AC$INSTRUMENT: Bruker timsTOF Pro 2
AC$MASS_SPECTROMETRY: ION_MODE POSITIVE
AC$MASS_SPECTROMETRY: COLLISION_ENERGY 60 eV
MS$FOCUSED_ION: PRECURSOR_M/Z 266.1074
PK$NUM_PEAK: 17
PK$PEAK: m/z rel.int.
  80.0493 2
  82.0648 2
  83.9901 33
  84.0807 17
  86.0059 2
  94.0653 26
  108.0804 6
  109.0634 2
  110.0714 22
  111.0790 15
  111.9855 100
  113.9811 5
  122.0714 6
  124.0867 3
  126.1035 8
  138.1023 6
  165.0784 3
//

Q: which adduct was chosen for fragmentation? [M+H]+
Formula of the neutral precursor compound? C11H15N5OS
Structural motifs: amide, thiazole
Assigned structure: CC(C)c1nnc(CNC(=O)c2cscn2)n1C
Name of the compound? N-{[4-methyl-5-(propan-2-yl)-4H-1,2,4-triazol-3-yl]methyl}-1,3-thiazole-4-carboxamide
